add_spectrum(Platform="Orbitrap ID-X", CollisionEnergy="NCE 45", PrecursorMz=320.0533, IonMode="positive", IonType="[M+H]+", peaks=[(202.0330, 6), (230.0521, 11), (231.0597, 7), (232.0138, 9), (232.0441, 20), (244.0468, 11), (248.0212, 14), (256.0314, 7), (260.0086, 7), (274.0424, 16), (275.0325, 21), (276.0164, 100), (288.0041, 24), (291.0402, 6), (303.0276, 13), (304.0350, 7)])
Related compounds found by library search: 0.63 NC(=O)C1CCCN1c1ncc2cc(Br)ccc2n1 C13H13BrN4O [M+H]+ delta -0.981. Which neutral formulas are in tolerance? C9H14ClF3N3O2P (-1.3 ppm), C9H16F2NO5PS (+1.7 ppm), C13H13Cl2F2N3 (+1.8 ppm), C8H12F3N3O5S (+3.3 ppm), C14H13N3O2S2 (+3.5 ppm); 39 CHNOPSFCl formulas within 5 ppm. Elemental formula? C14H13N3O2S2. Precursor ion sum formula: C14H14N3O2S2+. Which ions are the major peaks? 303.0276 C14H11N2O2S2+; 288.0041 C13H8N2O2S2+; 275.0325 C13H11N2OS2+. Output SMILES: COc1cccc(-c2cc3nc(SC)n(N)c(=O)c3s2)c1.
